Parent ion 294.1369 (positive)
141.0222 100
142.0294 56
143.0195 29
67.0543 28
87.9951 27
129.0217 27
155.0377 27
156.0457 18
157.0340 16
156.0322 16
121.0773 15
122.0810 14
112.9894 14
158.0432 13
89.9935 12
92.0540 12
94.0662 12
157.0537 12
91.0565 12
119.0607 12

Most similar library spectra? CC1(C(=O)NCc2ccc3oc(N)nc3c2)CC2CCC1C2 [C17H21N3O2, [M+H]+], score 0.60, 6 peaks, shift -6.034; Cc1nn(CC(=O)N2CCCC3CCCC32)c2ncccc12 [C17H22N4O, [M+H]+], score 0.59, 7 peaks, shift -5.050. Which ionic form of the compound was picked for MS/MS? [M+H]+. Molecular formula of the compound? C15H20ClN3O. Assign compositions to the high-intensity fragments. 157.0537 C7H10ClN2+; 156.0322 C6H7ClN3+; 155.0377 C7H8ClN2+; 141.0222 C6H6ClN2+; 112.9894 C4H2ClN2+; 94.0662 C6H8N+; 91.0565 C7H7+; 67.0543 C5H7+. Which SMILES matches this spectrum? CC(C)c1ncc(Cl)c(C(=O)NC(C2CC2)C2CC2)n1. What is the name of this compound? 5-chloro-N-(dicyclopropylmethyl)-2-(propan-2-yl)pyrimidine-4-carboxamide. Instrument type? Bruker timsTOF Pro 2. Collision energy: 60 eV. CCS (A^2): 174.7.
